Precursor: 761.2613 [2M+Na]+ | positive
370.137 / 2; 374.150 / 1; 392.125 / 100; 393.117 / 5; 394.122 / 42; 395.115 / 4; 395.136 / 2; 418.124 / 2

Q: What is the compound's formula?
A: C19H20ClN5O
Q: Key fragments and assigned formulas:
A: 392.125 C19H20ClN5NaO+
Q: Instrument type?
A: Bruker timsTOF Pro 2
Q: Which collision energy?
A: 20 eV
Q: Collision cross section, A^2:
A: 258.0
